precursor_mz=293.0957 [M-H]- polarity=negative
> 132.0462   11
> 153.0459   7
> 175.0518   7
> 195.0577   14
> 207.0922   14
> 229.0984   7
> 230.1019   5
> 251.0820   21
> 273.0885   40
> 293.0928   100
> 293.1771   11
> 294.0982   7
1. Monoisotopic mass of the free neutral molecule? 294.1016
2. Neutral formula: C14H15FN2O4
3. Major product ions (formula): 273.0885 C14H13N2O4-; 251.0820 C12H12FN2O3-; 195.0577 C9H8FN2O2-
4. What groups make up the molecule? carboxylic acid, amide, benzene ring, aryl fluoride
5. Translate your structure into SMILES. CC(=O)Nc1cc(C(=O)NCC2(C(=O)O)CC2)ccc1F
6. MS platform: Bruker timsTOF Pro 2
7. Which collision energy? 20 eV
8. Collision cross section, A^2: 185.3
